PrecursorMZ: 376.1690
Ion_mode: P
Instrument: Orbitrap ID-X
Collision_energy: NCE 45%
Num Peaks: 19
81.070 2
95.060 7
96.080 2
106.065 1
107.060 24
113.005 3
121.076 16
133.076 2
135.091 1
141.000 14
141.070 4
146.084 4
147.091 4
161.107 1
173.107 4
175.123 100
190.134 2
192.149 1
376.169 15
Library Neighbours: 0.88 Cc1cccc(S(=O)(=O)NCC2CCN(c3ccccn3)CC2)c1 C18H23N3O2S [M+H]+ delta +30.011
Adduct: [M+H]+
Neutral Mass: 375.1617
Formula: C19H25N3O3S
Fragments: 175.123 C11H15N2+; 141.000 C6H5O2S+; 121.076 C7H9N2+; 107.060 C6H7N2+; 95.060 C5H7N2+
Smiles: CCOc1ccccc1S(=O)(=O)NCC1CCN(c2ccccn2)CC1
